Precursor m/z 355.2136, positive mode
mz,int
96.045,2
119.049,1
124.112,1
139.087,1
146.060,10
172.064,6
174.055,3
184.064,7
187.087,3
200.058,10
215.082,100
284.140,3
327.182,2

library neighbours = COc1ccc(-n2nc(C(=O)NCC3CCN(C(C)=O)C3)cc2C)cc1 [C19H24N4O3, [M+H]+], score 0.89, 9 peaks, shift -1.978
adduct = [M+H]+
candidate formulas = C17H27FN4O3 (-1.1 ppm), C20H26N4O2 (+2.1 ppm), C15H24F2N8 (-8.1 ppm), C17H27F5N2 (-8.8 ppm); 39 CHNOPSFCl formulas within 10 ppm
formula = C20H26N4O2
fragments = 284.140 C16H18N3O2+, 215.082 C12H11N2O2+, 200.058 C11H8N2O2+, 184.064 C11H8N2O+, 172.064 C10H8N2O+
rdbe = 10
smiles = COc1ccc(-n2nc(C(=O)N3CCC(N4CCCC4)C3)cc2C)cc1
instrument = Bruker timsTOF Pro 2
collision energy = 40 eV
ccs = 180.9
